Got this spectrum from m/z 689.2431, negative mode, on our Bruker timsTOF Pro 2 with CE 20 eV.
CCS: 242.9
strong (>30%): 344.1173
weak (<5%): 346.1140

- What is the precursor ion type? [2M-H]-
- Calculate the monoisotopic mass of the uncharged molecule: 345.1246
- What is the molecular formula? C15H23NO6S
- Write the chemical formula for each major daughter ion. 344.1173 C15H22NO6S-
